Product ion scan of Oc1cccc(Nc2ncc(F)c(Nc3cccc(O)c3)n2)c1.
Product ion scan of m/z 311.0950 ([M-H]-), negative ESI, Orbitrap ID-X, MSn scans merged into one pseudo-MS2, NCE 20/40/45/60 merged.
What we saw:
133.0405   100%
311.0937   67% "C16H12FN4O2-"
65.0143   38%
41.0143   11%
291.0879   11% "C16H11N4O2-"
92.0140   8%
91.0188   8% "C6H3O-"
199.0622   6% "C10H7N4O-"
